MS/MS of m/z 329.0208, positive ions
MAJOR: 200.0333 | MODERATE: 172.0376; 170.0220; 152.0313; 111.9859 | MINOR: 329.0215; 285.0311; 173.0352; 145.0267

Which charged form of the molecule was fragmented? [M+H]+. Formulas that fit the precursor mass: C15H11ClF2O2S (-0.3 ppm), C13H7F3N2O3S (+1.8 ppm), C9H16Cl2F2O4S (+6.3 ppm); 115 CHNOPSFCl formulas within 10 ppm. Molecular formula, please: C13H7F3N2O3S. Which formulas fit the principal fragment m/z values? 172.0376 C8H5F3N+, 170.0220 C8H3F3N+. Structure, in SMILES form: O=C(OCc1nc2cc(C(F)(F)F)ccc2o1)c1cscn1. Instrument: Bruker timsTOF Pro 2. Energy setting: stepped 20/40/60 eV. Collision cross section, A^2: 165.7.
